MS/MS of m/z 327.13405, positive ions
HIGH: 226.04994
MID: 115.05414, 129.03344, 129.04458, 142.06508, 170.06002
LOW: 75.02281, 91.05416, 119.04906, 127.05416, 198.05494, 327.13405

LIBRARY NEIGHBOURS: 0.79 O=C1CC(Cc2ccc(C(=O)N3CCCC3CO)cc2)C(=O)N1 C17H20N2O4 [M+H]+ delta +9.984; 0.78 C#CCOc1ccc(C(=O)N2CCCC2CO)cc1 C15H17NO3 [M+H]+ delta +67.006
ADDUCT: [M+H]+
CANDIDATE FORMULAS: C18H18N2O4 (+0.4 ppm), C16H20F2N2OS (+1.0 ppm), C19H14N6 (-3.7 ppm), C14H25F2O2PS (-4.0 ppm), C12H27N2O2PS2 (+5.0 ppm); 26 CHNOPSFCl formulas within 5 ppm
FORMULA: C18H18N2O4
NAME: 1-METHYL-4-OXO-N-[(OXOLAN-2-YL)METHYL]-1H,4H-CHROMENO[4,3-B]PYRROLE-2-CARBOXAMIDE
SMILES: Cn1c(C(=O)NCC2CCCO2)cc2c(=O)oc3ccccc3c21
INSTRUMENT: Orbitrap ID-X, MSn scans merged into one pseudo-MS2
COLLISION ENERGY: merged NCE 20/30/40/60
